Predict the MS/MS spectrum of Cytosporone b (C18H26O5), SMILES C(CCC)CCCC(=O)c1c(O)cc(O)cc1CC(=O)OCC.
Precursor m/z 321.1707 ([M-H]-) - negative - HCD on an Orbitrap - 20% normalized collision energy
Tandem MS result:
[195.066,0.11] = C10H11O4-,[231.139,0.02] = C15H19O2-,[275.128,0.24] = C16H19O4-,[277.180,0.06] = C17H25O3-,[321.170,1.00] = C18H25O5-
